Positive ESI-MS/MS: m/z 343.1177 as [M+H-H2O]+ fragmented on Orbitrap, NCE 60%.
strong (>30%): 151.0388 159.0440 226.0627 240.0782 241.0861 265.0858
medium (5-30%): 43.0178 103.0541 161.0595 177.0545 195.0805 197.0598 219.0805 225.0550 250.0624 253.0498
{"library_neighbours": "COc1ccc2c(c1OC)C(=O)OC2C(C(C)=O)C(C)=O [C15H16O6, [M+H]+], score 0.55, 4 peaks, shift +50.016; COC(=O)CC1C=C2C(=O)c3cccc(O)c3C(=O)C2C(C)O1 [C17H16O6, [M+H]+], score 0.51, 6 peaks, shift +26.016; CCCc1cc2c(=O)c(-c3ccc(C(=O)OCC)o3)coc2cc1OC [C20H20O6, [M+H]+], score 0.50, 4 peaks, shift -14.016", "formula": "C19H20O7", "fragments": "265.0858 C17H13O3+, 241.0861 C15H13O3+, 240.0782 C15H12O3+, 226.0627 C14H10O3+, 197.0598 C13H9O2+, 159.0440 C10H7O2+, 151.0388 C8H7O3+, 43.0178 C2H3O+", "smiles": "COC(=O)C1C(CC(C)=O)C=CC(O)C12Oc1cc(C)cc(O)c1C2=O"}
